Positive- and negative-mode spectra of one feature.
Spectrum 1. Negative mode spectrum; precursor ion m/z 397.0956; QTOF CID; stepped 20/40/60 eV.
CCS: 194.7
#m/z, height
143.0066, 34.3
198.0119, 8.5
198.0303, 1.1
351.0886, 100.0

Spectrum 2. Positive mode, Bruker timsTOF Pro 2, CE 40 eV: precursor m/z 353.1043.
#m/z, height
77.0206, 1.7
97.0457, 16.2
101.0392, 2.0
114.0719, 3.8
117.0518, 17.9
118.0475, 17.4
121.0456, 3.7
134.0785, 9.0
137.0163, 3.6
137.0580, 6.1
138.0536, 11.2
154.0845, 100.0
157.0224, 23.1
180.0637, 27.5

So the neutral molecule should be 352.0974 from 397.0956 as [M+HCOO]-; 352.0970 from 353.1043 as [M+H]+.
From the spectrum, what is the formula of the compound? C15H17ClF4N2O
Determine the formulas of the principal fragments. from the [M+H]+ precursor, 180.0637 C7H9F3NO+, 154.0845 C6H11F3N+, 138.0536 C5H7F3N+, 118.0475 C5H6F2N+, 117.0518 C6H7F2+
Enter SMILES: C(=O)(NCCc1ccc(F)cc1Cl)N1CCC(C(F)(F)F)CC1
